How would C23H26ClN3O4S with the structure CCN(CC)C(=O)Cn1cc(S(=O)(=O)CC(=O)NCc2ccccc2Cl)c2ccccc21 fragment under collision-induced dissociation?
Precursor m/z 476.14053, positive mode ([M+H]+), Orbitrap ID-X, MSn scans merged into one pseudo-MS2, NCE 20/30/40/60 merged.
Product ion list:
dominant, over 30%	125.01504 130.06492 230.14153 254.07303 354.14914
intermediate, 5 to 30%	77.03848 89.03850 90.04638 95.04905 98.99954 100.07537 103.05414 142.04168 144.08047 146.05968 218.09648 231.14929 243.14912 367.15701 476.14050
